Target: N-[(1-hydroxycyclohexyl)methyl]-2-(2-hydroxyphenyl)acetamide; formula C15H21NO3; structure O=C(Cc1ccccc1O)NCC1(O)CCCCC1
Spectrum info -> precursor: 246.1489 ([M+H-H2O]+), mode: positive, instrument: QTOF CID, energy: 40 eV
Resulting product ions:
major [over 30%]	77.0390 / 95.0859 / 107.0496
moderate [5 to 30%]	67.0547 / 79.0551 / 91.0560 / 93.0700 / 112.1125 / 135.0446
minor [up to 5%]	65.0387
CCS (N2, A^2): 162.4
